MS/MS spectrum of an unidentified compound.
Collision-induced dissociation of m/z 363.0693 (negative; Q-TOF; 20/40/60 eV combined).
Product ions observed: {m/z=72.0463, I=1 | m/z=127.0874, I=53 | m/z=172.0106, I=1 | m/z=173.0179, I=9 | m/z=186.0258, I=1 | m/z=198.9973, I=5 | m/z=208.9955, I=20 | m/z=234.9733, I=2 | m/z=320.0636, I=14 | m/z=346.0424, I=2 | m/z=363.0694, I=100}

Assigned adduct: [M-H]-. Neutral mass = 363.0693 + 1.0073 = 364.0766 Da.
Of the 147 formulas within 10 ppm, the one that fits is C16H17ClN4O2S (+1.4 ppm, RDBE 10).
Fragments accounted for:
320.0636 C15H15ClN3OS-, loss of isocyanic acid (CHNO)
208.9955 C9H6ClN2S-, loss of C7H10N2O2
198.9973 C10H3N2OS-, loss of C6H13ClN2O
173.0179 C9H5N2S-, loss of C7H11ClN2O2
127.0874 C6H11N2O-, loss of C10H5ClN2OS
Structural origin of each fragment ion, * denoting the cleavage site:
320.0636 *C1CC(N(C)C(=O)Nc2ccc(-c3ccc(Cl)s3)nc2)C1
208.9955 *Nc1ccc(-c2ccc(Cl)s2)nc1
198.9973 *C(=O)Nc1ccc(-c2ccc(*)s2)nc1
173.0179 *Nc1ccc(-c2ccc(*)s2)nc1
The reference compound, CN(C(=O)Nc1ccc(-c2ccc(Cl)s2)nc1)C1CC(C(N)=O)C1, has the formula C16H17ClN4O2S.
